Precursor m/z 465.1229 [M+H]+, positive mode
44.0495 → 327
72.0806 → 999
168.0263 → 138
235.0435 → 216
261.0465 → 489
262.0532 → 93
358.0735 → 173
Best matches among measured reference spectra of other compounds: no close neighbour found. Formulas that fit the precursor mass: C26H17ClN6O (+0.8 ppm), C18H18ClF5N6O (+1.2 ppm), C15H24F4N4O4S2 (-4.1 ppm), C16H31ClFN2O4PS2 (+4.5 ppm); 187 CHNOPSFCl formulas within 5 ppm. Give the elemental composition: C18H18ClF5N6O. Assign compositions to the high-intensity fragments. 262.0532 C11H6F2N5O+, 72.0806 C4H10N+, 44.0495 C2H6N+. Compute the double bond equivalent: 10. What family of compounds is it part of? Pyrimidines and pyrimidine derivatives. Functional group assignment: secondary amine, benzene ring, pyrimidine, trifluoromethyl, aryl fluoride, aryl chloride. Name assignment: Cevipabulin. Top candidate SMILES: CNCCCOc1cc(F)c(-c2c(Cl)nc3ncnn3c2NC(C)C(F)(F)F)c(F)c1. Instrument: Orbitrap ID-X. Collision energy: NCE 60%.
